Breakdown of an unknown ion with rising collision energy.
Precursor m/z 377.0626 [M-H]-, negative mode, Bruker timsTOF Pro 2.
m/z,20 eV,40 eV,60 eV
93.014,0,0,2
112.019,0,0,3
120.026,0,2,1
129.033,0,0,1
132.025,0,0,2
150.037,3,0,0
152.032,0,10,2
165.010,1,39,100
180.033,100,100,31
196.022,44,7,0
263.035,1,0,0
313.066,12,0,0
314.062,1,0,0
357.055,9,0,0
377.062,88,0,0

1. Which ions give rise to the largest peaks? 313.066 C16H11ClFN4-, 196.022 C9H4F2NO2-, 180.033 C8H7ClN3-, 152.032 C8H4F2N-
2. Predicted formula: C17H13ClF2N4O2
3. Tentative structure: Cn1c(NC(=O)CNC(=O)c2ccc(F)cc2F)nc2cc(Cl)ccc21
